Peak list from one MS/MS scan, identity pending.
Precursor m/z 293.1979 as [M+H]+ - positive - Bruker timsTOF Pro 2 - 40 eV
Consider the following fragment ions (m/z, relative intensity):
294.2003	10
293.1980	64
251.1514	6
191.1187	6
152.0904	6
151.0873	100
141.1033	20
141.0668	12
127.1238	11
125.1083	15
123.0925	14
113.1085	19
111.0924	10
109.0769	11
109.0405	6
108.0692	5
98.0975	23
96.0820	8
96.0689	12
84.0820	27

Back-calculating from [M+H]+, 293.1979 - 1.0073 yields a neutral mass of 292.1906 Da.
Note: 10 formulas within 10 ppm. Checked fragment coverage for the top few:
C8H24N10S 0.0 ppm, 50%
C15H24N4O2 +2.4 ppm, 95%
C10H25ClN8 +5.3 ppm, 79%
C8H21FN10O +7.7 ppm, 58%
Under C15H24N4O2, m/z 141.1033 reads as C7H13N2O+; under C10H25ClN8 it has no valid formula.
Selected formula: C15H24N4O2 (error +2.4 ppm, RDBE 6).
Sub-formulas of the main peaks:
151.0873 C8H11N2O+, loss of C7H14N2O
141.1033 C7H13N2O+, loss of C8H12N2O
125.1083 C7H13N2+, loss of C8H12N2O2
123.0925 C7H11N2+, loss of C8H14N2O2
113.1085 C6H13N2+, loss of C9H12N2O2
98.0975 C6H12N+, loss of C9H13N3O2
84.0820 C5H10N+, loss of C10H15N3O2
Candidate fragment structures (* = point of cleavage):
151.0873 *C(=O)Cn1ccnc1C(C)C
141.1033 *N1CCCNC(=O)C1CC
125.1083 *Cn1ccnc1C(C)C
123.0925 *Cn1ccnc1C(C)C
What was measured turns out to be CCC1C(=O)NCCCN1C(=O)Cn1ccnc1C(C)C, i.e. C15H24N4O2.
Stereochemistry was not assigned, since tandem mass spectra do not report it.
